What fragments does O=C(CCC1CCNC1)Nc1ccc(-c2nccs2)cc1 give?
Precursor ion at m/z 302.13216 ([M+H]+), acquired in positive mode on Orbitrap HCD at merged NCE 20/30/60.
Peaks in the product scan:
strong (>30%): 82.06506 [C5H8N+] 126.09138 [C7H12NO+] 177.04833 [C9H9N2S+] 302.13259 [C16H20N3OS+]
medium (5-30%): 62.01846
weak (<5%): 46.99500 58.99496 67.04154 [C4H5N+] 80.04939 [C5H6N+] 175.03264 [C9H7N2S+] 203.06411 [C11H11N2S+]
